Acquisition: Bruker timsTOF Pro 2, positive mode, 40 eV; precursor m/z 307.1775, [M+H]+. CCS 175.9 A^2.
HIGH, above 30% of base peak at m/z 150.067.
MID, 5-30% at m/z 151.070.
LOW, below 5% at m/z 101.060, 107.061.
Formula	C15H22N4O3
Fragments	150.067 C7H8N3O+, 107.061 C6H7N2+, 101.060 C5H9O2+
Smiles	Cc1cc(NC(=O)N2CC(C)OC3(CCOC3)C2)nnc1C
